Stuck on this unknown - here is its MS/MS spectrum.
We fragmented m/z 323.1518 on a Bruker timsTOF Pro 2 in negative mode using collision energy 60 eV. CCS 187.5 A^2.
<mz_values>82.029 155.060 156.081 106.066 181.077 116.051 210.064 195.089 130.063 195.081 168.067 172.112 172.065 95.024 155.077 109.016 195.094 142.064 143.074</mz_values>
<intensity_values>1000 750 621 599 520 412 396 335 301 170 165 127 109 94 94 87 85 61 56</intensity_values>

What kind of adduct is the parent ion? [M-H]-
What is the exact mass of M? 324.1586
What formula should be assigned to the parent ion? C18H19N4O2-
Formula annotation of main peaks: 156.081 C11H10N-, 155.060 C10H7N2-, 82.029 C4H4NO-
What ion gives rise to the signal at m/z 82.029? C4H4NO-
For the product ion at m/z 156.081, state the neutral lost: C7H9N3O2
Which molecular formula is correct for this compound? C18H20N4O2
double_bond_equivalents: 11
Notes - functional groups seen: amide, benzene ring, pyrazole
Elucidated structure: CCCc1c(NC(=O)c2cc(C)no2)cnn1-c1cccc(C)c1
